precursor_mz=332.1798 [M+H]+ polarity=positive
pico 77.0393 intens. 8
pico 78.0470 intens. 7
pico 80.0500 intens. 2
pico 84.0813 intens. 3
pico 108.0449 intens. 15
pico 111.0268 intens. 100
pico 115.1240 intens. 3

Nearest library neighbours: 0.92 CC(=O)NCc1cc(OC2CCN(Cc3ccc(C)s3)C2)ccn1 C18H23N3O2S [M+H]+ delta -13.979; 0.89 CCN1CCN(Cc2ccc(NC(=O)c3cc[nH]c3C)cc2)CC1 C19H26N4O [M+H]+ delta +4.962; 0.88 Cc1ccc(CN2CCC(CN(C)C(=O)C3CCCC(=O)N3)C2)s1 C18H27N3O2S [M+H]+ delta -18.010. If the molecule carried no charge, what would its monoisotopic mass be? 331.1718. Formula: C18H25N3OS. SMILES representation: Cc1ccc(CN2CCC(CN(C)C(=O)c3c[nH]cc3C)C2)s1. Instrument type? Bruker timsTOF Pro 2. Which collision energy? 60 eV. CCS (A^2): 178.7.
